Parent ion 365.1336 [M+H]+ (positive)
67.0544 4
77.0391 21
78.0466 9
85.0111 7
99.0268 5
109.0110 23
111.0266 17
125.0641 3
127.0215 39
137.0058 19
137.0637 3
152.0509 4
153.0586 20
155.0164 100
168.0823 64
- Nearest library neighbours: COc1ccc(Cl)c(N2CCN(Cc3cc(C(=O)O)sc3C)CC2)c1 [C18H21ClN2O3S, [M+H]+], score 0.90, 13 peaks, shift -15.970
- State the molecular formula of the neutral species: C18H21FN2O3S
- Top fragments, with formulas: 168.0823 C9H11FNO+; 155.0164 C7H7O2S+; 127.0215 C6H7OS+; 109.0110 C6H5S+; 77.0391 C6H5+
- Canonical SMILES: COc1cc(N2CCN(Cc3cc(C(=O)O)sc3C)CC2)ccc1F
- Instrument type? Bruker timsTOF Pro 2
- Energy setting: 60 eV
- CCS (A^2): 194.2
